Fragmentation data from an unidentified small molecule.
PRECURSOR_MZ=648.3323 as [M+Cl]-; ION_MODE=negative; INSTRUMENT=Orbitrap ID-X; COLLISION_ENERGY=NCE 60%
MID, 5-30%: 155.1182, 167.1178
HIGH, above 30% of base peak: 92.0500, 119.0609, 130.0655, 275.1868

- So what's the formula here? C36H47N5O4
- Deduced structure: CC(C)(C)NC(=O)C1CN(Cc2cccnc2)CCN1CC(O)CC(Cc1ccccc1)C(=O)NC1c2ccccc2CC1O
- Annotated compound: indinavir
